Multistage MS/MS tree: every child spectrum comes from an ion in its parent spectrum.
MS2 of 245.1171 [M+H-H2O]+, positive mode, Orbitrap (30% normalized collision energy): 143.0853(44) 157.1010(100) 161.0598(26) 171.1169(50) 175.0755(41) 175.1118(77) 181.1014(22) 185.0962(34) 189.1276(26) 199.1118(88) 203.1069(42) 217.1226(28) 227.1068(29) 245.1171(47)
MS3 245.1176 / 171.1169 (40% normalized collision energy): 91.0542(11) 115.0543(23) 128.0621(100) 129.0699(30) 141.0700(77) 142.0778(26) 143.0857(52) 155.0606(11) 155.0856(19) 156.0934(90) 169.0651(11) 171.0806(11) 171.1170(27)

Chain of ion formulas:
C15H17O3+, minus C2H2O3 gives C13H15+
{"formula": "C15H18O4", "smiles": "C=C1C(=O)OC2C1CCC(C)=C1CCC(=O)OC12C", "name": "Psilostachyin B"}
